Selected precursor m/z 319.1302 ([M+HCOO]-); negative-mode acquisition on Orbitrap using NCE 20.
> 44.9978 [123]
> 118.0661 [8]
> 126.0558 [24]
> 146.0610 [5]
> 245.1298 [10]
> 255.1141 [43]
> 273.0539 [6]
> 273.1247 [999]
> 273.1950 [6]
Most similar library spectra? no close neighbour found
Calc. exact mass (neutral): 274.1317
Possible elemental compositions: C7H20ClFN6O2 (-0.1 ppm), C15H18N2O3 (+0.9 ppm), C12H22ClF3O (+3.2 ppm), C12H19FN2O4 (-3.2 ppm); 10 CHNOPSFCl formulas within 5 ppm
Neutral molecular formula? C15H18N2O3
Assigned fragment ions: 273.1247 C15H17N2O3-; 255.1141 C15H15N2O2-
SMILES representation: O=C1CC(C(=O)NC2c3ccccc3CC2O)CCN1
